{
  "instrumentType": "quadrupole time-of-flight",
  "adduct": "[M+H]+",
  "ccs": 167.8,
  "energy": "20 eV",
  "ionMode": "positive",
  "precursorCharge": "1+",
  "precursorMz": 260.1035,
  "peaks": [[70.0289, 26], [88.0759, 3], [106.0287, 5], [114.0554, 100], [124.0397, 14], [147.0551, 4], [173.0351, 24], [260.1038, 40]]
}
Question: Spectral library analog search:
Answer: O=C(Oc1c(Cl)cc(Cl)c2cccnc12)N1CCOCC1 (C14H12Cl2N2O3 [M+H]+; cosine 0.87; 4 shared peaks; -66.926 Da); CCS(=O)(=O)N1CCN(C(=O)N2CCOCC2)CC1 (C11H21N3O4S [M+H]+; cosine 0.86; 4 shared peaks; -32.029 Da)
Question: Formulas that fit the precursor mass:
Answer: C13H13N3O3 (+2.1 ppm), C7H14N7O2P (+6.0 ppm), C13H13F4N (-8.4 ppm), C13H16ClF2N (+8.8 ppm); 21 CHNOPSFCl formulas within 10 ppm
Question: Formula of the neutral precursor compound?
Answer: C13H13N3O3
Question: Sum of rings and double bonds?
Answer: 9
Question: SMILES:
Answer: c1ncccc1-c1cc(C(=O)N2CCOCC2)no1
Question: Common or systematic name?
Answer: 4-[5-(pyridin-3-yl)-1,2-oxazole-3-carbonyl]morpholine
